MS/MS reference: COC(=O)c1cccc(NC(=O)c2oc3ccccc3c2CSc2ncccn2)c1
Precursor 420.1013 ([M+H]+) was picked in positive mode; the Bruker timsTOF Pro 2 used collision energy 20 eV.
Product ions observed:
131.0492 (5, C9H7O+), 190.0498 (2), 241.0432 (3, C13H9N2OS+), 243.0588 (6, C13H11N2OS+), 264.1028 (6, C17H14NO2+), 269.0384 (64), 271.0375 (5), 276.0658 (12, C17H10NO3+), 308.0924 (83, C18H14NO4+), 420.1023 (100, C22H18N3O4S+)
CCS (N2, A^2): 198.1
